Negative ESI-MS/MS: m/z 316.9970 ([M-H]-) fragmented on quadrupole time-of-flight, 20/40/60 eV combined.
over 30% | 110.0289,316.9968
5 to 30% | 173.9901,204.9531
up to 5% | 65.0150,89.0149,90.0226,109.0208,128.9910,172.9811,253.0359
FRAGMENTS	204.9531 C7H3ClFO2S-; 173.9901 C5H3FN2O2S-; 89.0149 C5HN2-
FORMULA	C12H9ClF2N2O2S
RDBE	8
GROUPS	sulfonamide; benzene ring; pyridine; aryl fluoride; aryl chloride
SMILES	O=S(=O)(Cc1ccc(F)c(Cl)c1)Nc1ccncc1F
